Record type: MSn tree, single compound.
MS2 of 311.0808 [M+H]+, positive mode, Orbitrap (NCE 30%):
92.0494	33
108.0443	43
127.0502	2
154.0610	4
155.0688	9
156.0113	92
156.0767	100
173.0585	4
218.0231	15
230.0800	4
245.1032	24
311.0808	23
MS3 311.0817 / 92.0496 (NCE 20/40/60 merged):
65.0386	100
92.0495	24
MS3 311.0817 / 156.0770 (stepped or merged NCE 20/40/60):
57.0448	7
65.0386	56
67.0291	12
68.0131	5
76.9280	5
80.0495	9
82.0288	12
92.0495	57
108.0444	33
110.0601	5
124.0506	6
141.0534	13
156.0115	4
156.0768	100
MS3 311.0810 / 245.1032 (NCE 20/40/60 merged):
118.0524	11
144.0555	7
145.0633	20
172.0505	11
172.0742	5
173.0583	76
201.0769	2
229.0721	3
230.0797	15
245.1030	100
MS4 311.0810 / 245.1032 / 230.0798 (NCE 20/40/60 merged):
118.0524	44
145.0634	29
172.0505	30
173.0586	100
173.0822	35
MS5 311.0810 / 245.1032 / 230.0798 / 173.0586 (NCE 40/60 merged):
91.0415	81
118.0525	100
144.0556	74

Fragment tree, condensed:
C12H15N4O4S+, minus C6H9N3O4S gives C6H6N+
C12H15N4O4S+, minus C6H5NO2S gives C6H10N3O2+
Q: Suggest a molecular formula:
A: C12H14N4O4S
Q: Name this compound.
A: sulfadimethoxine
Q: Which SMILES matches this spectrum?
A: COc1cc(NS(=O)(=O)c2ccc(N)cc2)nc(OC)n1
